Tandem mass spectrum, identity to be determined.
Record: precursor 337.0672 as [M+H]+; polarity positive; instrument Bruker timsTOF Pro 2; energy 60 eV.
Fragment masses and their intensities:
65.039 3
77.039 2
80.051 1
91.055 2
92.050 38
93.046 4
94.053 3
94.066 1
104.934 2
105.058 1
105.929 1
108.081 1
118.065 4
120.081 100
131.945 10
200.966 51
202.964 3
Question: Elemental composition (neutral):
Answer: C14H17BrN4O
Question: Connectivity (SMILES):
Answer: Cc1cccnc1CCNC(=O)c1nn(C)c(C)c1Br
